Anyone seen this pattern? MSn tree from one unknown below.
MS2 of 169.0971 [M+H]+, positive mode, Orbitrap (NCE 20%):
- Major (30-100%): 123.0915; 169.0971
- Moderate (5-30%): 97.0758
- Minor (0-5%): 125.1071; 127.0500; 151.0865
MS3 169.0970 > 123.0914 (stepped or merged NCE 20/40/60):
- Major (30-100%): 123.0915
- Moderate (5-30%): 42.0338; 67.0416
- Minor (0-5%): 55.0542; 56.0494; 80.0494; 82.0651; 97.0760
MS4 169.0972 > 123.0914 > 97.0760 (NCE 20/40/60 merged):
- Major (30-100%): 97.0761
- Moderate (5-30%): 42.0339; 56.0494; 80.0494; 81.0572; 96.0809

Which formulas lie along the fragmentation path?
C8H13N2O2+ -(CH2O2)-> C7H11N2+ -(C2H2)-> C5H9N2+
formula: C8H12N2O2
smiles: c1(C(C)C(=O)O)c(C)n[nH]c1C
